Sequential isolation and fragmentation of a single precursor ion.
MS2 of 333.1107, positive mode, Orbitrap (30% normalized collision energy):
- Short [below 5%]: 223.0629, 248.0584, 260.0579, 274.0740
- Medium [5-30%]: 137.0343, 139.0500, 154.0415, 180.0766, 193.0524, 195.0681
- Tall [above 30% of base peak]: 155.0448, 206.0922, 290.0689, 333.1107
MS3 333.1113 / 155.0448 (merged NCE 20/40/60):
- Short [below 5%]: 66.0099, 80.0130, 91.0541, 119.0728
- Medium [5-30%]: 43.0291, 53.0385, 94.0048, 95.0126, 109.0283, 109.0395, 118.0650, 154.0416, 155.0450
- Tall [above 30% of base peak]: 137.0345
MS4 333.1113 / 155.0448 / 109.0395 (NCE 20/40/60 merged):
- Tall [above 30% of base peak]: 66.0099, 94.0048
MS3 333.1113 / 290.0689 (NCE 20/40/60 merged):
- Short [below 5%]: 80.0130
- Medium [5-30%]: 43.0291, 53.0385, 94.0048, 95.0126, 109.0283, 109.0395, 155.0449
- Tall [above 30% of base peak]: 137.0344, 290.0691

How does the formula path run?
C16H18ClN4O2+, minus C2H5N gives C14H13ClN3O2+
ADDUCT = [M+H]+
FORMULA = C16H17ClN4O2
SMILES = Cn1nc(C(=O)N2CCN(c3ccccc3Cl)CC2)ccc1=O
